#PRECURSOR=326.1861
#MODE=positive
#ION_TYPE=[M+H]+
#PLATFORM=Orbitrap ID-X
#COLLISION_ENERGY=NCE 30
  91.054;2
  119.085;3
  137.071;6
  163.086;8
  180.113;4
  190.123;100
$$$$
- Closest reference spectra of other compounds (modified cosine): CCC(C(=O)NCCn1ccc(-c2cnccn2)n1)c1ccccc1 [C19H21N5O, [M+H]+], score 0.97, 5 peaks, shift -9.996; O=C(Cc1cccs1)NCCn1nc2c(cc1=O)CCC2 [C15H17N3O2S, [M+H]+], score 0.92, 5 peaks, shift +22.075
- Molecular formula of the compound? C19H23N3O2
- Annotated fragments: 190.123 C12H16NO+, 163.086 C9H11N2O+, 137.071 C7H9N2O+
- Functional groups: amide; benzene ring; pyrimidine
- Give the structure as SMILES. CCC(C(=O)NCCn1cnc(C2CC2)cc1=O)c1ccccc1
